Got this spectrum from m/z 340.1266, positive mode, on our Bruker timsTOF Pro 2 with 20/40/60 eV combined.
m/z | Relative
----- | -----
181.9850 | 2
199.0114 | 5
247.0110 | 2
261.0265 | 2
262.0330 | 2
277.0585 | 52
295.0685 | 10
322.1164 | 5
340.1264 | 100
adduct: [M+H]+
neutral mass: 339.1188
neutral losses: C2H7N (dimethylamine or ethylamine) to 295.0685
formula: C14H21N5OS2
rdbe: 7
groups: alcohol, tertiary amine, aniline nitrogen, thioether, piperidine, thiazole, pyrimidine
smiles: CSc1nc2ncnc(N3CCCC(O)(CN(C)C)C3)c2s1
